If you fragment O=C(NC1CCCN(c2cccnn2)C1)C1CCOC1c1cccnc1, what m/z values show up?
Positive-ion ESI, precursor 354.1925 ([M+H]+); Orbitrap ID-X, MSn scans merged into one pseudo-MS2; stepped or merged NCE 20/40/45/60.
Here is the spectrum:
#质荷比,相对强度,归属
69.033,0.05,C4H5O+
81.045,0.07,C4H5N2+
107.060,0.06,C6H7N2+
108.056,0.15,C5H6N3+
118.065,0.10,C8H8N+
120.056,0.10,C6H6N3+
134.071,0.36,C7H8N3+
150.091,0.12,C9H12NO+
162.103,1.00,C9H12N3+
179.129,0.22,C9H15N4+
205.108,0.44,C10H13N4O+
354.192,0.38,C19H24N5O2+
